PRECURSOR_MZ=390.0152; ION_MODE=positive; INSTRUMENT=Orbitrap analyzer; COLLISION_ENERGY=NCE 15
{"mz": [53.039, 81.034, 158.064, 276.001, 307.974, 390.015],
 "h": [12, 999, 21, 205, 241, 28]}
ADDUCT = [M+H]+
FORMULA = C16H17Cl2NO2S2
FRAGMENTS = 307.974 C11H12Cl2NOS2+, 276.001 C11H12Cl2NOS+, 81.034 C5H5O+
CLASS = Benzene and substituted derivatives / Halobenzenes
SMILES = o1cccc1CSCCNC(=O)CSCc1c(Cl)cccc1Cl
